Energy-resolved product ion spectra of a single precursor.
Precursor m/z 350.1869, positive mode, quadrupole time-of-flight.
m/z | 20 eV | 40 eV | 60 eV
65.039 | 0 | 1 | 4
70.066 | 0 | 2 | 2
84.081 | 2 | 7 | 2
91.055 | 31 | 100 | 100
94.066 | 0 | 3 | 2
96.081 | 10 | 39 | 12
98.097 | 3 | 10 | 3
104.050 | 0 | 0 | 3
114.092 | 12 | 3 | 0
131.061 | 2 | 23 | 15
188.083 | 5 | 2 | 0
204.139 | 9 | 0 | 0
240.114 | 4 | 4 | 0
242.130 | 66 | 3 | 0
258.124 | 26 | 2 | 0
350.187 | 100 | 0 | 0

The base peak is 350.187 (C21H24N3O2+) when the collision energy is low and 91.055 (C7H7+) when it is high.
Q: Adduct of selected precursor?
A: [M+H]+
Q: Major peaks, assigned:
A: 258.124 C14H16N3O2+; 242.130 C14H16N3O+; 131.061 C8H7N2+; 114.092 C6H12NO+; 98.097 C6H12N+; 96.081 C6H10N+; 91.055 C7H7+
Q: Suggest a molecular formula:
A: C21H23N3O2
Q: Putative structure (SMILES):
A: N#Cc1ccccc1NC(=O)CN1CCC(OCc2ccccc2)CC1
Q: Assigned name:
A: 2-[4-(benzyloxy)piperidin-1-yl]-N-(2-cyanophenyl)acetamide
